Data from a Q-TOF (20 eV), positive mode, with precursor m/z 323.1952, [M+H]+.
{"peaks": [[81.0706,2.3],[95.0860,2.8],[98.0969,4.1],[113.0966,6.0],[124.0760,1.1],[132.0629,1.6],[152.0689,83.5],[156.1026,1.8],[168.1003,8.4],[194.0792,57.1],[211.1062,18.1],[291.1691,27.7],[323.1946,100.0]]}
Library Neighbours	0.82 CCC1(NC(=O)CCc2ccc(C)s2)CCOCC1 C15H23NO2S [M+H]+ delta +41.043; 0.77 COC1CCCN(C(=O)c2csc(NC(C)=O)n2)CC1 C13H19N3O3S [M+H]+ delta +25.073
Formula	C15H25F3N2O2
Precursor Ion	C15H26F3N2O2+
Fragments	291.1691 C14H22F3N2O+, 211.1062 C8H14F3N2O+, 194.0792 C8H11F3NO+, 168.1003 C7H13F3N+, 152.0689 C6H9F3N+, 113.0966 C7H13O+, 98.0969 C6H12N+
Smiles	COCCC1(CNC(=O)N2CCC(C(F)(F)F)C2(C)C)CC1
Name	N-{[1-(2-methoxyethyl)cyclopropyl]methyl}-2,2-dimethyl-3-(trifluoromethyl)pyrrolidine-1-carboxamide
